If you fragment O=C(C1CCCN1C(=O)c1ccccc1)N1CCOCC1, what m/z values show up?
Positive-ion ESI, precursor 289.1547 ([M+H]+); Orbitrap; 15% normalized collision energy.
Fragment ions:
strong (>30%): 174.0915 [C11H12NO+] 202.0865 [C12H12NO2+]
medium (5-30%): 105.0337 [C7H5O+]
